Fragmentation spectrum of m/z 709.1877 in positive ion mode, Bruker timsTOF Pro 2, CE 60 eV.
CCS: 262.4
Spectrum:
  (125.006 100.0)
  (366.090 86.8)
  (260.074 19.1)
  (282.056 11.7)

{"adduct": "[2M+Na]+", "formula": "C17H17N3O3S", "name": "N-[(2-methoxyphenyl)(5-methyl-1,2,4-oxadiazol-3-yl)methyl]-3-methylthiophene-2-carboxamide", "smiles": "COc1ccccc1C(NC(=O)c1sccc1C)c1noc(C)n1"}
